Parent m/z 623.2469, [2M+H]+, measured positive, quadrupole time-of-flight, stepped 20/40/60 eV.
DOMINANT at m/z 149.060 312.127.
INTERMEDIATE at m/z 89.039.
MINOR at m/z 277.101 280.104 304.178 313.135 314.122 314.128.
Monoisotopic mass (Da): 311.1191
PRECURSOR_FORMULA: C30H43N2O8S2+
What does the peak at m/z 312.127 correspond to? C15H22NO4S+
Write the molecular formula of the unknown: C15H21NO4S
What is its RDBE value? 6
Identify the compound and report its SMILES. COCc1ccc(C(=O)N2CCS(=O)(=O)CCC2C)cc1
